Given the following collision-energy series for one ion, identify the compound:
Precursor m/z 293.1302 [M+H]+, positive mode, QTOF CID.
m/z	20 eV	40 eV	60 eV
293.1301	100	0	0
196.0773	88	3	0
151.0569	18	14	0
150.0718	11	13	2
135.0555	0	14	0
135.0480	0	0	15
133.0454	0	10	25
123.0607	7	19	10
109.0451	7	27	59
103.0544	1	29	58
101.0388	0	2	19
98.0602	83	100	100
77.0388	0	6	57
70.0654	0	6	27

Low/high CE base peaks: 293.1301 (C15H18FN2O3+) / 98.0602 (C5H8NO+).
Question: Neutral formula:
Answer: C15H17FN2O3
Question: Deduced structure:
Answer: CN1C(=O)CCC1C(=O)NC1(c2ccccc2F)COC1
